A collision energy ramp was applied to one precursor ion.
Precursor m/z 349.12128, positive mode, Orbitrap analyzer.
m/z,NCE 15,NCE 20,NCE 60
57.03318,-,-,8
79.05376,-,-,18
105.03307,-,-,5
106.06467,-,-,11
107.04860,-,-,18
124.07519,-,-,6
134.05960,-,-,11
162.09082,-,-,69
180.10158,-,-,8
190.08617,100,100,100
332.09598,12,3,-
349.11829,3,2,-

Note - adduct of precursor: [M+NH4]+. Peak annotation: 332.09598 C17H18NO4S+; 190.08617 C11H12NO2+; 162.09082 C10H12NO+; 134.05960 C8H8NO+; 107.04860 C7H7O+; 106.06467 C7H8N+. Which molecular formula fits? C17H17NO4S. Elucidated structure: C(=O)(OCC(=O)c1cccs1)c1ccc(C)c(NC(=O)CC)c1.
